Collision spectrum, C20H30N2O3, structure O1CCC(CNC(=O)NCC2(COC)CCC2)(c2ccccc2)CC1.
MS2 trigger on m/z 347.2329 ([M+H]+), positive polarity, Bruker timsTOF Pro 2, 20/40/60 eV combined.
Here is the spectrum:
"M/Z","rel. int. (%)","label"
"81.070","40","C6H9+"
"91.055","45","C7H7+"
"129.070","66","C10H9+"
"130.123","66","C7H16NO+"
"131.086","16","C10H11+"
"157.102","33","C12H13+"
"192.139","61","C12H18NO+"
"347.233","100","C20H31N2O3+"
